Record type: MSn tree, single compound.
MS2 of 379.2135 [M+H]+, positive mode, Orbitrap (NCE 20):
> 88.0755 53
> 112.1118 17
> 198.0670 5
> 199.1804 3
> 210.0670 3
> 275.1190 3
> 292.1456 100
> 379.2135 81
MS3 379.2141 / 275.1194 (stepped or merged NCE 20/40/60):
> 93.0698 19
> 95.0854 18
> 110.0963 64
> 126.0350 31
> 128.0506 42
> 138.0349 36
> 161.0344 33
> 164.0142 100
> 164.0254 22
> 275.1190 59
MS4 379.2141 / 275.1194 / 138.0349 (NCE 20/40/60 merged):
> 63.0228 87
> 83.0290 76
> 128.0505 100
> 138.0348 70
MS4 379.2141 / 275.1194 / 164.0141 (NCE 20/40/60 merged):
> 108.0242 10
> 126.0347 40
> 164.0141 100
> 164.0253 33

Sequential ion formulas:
C19H28FN4O3+, minus C4H12N2O gives C15H16FN2O2+, minus C8H11NO gives C7H5FNO+
C19H28FN4O3+, minus C4H12N2O gives C15H16FN2O2+, minus C7H13N gives C8H3FNO2+
What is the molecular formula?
C19H27FN4O3
Output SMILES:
NC(=O)c1ccc(F)c(NC(=O)NCC2(N3CCOCC3)CCCCC2)c1
